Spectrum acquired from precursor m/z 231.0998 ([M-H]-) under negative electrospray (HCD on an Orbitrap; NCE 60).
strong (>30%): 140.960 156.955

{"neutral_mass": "232.1073", "formula": "C10H12N6O", "precursor_ion": "C10H11N6O-"}
